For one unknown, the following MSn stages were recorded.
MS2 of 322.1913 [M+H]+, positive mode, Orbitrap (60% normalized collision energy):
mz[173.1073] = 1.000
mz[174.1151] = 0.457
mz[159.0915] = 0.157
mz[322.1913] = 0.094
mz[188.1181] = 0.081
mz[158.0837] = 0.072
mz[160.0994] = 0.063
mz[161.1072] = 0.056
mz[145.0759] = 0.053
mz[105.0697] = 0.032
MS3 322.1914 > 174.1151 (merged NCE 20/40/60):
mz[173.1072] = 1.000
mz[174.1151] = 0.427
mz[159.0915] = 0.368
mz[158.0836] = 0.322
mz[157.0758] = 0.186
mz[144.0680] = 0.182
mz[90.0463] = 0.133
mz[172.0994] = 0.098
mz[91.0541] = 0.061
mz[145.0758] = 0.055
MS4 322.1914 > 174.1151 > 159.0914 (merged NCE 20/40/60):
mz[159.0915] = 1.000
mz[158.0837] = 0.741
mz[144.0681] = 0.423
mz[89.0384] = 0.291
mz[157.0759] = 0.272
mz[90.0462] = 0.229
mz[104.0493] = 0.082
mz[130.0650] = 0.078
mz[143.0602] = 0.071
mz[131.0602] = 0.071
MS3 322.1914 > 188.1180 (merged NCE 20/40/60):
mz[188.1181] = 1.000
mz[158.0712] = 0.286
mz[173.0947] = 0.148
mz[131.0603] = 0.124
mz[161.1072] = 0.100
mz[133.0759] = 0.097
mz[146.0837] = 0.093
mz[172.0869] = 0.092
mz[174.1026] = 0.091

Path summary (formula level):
C20H24N3O+ -(C9H10NO)-> C11H14N2+ -(CH3)-> C10H11N2+
C20H24N3O+ -(C9H10O)-> C11H14N3+
{"formula": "C20H23N3O", "smiles": "CCc1nc2cc(CNC(=O)Cc3ccccc3C)ccc2n1C", "name": "N-[(2-ETHYL-1-METHYL-1H-1,3-BENZODIAZOL-5-YL)METHYL]-2-(2-METHYLPHENYL)ACETAMIDE"}
